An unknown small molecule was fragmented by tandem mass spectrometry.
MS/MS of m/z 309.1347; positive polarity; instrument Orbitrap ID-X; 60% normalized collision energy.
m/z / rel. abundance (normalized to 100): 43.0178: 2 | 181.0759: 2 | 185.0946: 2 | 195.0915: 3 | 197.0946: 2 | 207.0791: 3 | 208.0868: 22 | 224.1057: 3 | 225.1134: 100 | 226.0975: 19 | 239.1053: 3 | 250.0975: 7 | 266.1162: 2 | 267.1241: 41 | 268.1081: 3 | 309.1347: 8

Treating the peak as [M+H]+ leaves a neutral of 309.1347 - 1.0073 = 308.1274 Da.
The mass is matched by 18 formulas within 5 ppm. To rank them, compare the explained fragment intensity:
C17H16N4O2 +0.3 ppm, 100%
C9H20N6O4S +2.4 ppm, 100%
C8H18FN8O2P 0.0 ppm, 97%
Equal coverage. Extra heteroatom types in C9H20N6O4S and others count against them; C17H16N4O2 stands (+0.3 ppm, RDBE 12).
Peak-by-peak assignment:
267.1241 C15H15N4O+, loss of ketene (C2H2O)
250.0975 C15H12N3O+, loss of C2H5NO
225.1134 C13H13N4+, loss of C4H4O2
208.0868 C13H10N3+, loss of C4H7NO2
Matched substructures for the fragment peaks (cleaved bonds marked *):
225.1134 *Nc1cc(N*)cc(-c2nc3ccccc3[nH]2)c1
The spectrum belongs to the C17H16N4O2 compound O=C(C)Nc1cc(NC(C)=O)cc(-c2nc3ccccc3[nH]2)c1.
